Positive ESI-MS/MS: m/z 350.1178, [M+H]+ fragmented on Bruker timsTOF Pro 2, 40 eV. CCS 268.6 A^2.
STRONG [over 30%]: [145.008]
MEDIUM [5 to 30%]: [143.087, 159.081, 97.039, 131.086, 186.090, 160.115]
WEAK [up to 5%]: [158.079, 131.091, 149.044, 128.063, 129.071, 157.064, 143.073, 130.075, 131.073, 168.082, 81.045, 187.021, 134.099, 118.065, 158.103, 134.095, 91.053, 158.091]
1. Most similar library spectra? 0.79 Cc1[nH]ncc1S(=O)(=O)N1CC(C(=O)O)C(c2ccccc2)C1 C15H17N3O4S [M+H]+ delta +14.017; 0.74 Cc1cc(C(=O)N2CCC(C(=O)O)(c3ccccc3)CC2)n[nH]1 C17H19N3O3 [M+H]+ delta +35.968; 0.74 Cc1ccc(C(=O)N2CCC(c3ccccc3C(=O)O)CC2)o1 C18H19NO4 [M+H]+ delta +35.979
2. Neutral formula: C16H19N3O4S
3. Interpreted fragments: 159.081 C11H11O+; 145.008 C4H5N2O2S+; 143.087 C11H11+
4. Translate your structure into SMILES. Cc1cccc(C2CN(S(=O)(=O)c3cnn(C)c3)CC2C(=O)O)c1
